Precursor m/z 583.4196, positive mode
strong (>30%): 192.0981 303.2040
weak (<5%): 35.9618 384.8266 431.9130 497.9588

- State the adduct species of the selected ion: [2M+Na]+
- Neutral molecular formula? C16H28N2O2
- Instrument: Bruker timsTOF Pro 2
- Energy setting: 40 eV
- CCS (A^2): 255.4
